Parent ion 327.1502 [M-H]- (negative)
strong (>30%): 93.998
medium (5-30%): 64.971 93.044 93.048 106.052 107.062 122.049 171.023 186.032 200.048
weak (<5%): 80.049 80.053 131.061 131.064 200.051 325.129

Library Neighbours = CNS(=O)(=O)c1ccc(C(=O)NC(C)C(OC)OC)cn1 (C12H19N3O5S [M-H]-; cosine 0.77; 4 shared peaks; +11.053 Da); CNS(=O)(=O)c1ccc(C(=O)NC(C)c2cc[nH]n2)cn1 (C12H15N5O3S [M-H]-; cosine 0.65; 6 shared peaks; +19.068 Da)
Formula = C14H24N4O3S
Fragments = 107.062 C6H7N2-, 93.998 CH4NO2S-, 64.971 HO2S-
Smiles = CNS(=O)(=O)c1ccc(NCC(O)CN2CCCCC2)nc1
Instrument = Bruker timsTOF Pro 2
Collision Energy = 40 eV
Ccs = 185.7
